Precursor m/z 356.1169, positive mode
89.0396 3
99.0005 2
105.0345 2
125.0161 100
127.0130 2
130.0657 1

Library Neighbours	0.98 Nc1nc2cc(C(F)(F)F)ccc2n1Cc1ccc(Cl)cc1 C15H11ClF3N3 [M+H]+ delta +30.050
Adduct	[M+H]+
Formula	C19H18ClN3O2
Fragments	125.0161 C7H6Cl+
Groups	urea; benzene ring; aryl chloride
Smiles	Cc1noc(-c2ccccc2)c1NC(=O)N(C)Cc1cccc(Cl)c1
Instrument	Bruker timsTOF Pro 2
Collision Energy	40 eV
Ccs	180.8
